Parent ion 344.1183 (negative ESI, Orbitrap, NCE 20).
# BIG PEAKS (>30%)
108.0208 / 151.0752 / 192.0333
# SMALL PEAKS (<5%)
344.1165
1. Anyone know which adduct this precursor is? [M-H]-
2. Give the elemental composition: C16H19N5O2S
3. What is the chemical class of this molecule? Purines and purine derivatives
4. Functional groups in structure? thioether; benzene ring; imidazole; pyrimidine
5. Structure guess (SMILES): CCCOc1ccc(OCCSc2nc3ncnc(N)c3[nH]2)cc1
6. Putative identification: 8-{[2-(4-propoxyphenoxy)ethyl]sulfanyl}-9H-purin-6-amine
